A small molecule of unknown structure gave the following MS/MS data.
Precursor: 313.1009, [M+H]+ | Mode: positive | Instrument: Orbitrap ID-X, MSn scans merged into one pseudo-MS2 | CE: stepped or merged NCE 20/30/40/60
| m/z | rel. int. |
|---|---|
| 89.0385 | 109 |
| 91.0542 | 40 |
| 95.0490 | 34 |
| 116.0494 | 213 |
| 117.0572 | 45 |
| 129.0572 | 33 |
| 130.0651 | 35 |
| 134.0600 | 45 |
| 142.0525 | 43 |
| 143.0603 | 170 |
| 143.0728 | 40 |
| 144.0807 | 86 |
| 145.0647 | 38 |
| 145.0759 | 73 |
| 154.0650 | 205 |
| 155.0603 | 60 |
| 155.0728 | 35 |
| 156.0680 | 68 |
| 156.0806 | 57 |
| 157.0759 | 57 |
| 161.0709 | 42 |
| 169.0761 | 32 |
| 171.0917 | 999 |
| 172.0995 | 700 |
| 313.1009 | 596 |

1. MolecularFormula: C17H16N2O2S
2. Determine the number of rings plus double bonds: 11
3. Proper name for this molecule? 4-(phenylsulfonyl)-1,2,3,4-tetrahydrocyclopenta[b]indol-8-amine
4. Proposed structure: Nc1cccc2c1c1c(n2S(=O)(=O)c2ccccc2)CCC1
